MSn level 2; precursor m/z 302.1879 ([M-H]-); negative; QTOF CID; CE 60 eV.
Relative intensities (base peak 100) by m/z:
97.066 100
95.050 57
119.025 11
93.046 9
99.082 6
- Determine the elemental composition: C17H25N3O2
- Structure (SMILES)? c1ccncc1NC(=O)N1CCC(OC2CCCCC2)CC1
- Name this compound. 4-(cyclohexyloxy)-N-(pyridin-3-yl)piperidine-1-carboxamide
